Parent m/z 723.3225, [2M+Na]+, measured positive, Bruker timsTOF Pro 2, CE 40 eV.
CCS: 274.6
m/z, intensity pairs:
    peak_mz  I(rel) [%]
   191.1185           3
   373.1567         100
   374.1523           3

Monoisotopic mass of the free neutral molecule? 350.1664. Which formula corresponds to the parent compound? C18H26N2O3S. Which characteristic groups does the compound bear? amide; sulfone; secondary amine; benzene ring; piperazine. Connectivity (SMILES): CC1CN(C(=O)CCS(=O)(=O)c2ccc3c(c2)CCC3)CC(C)N1. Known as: 3-(2,3-dihydro-1H-indene-5-sulfonyl)-1-(3,5-dimethylpiperazin-1-yl)propan-1-one.
